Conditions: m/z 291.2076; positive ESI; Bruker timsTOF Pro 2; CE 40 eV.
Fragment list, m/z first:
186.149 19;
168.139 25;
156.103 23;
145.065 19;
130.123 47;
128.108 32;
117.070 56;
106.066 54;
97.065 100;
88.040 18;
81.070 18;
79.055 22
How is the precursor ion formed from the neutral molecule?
[M+H]+
Neutral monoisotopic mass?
290.1994
Annotated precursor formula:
C17H27N2O2+
Interpreted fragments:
130.123 C7H16NO+, 128.108 C7H14NO+, 117.070 C9H9+, 106.066 C7H8N+, 97.065 C6H9O+
Can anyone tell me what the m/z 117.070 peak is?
C9H9+
How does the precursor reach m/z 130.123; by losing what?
C10H11NO
Which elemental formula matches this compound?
C17H26N2O2
rdbe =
6
Does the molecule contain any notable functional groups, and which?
amide; primary amine; benzene ring
Can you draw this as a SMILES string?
CC(C(=O)N(C)CC1CCCCO1)C(N)c1ccccc1
